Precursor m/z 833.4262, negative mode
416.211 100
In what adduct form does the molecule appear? [2M-H]-. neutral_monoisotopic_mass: 417.2176. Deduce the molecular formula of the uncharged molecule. C21H28FN5O3. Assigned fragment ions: 416.211 C21H27FN5O3-. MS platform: Bruker timsTOF Pro 2. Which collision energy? 20 eV. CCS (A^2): 282.4.
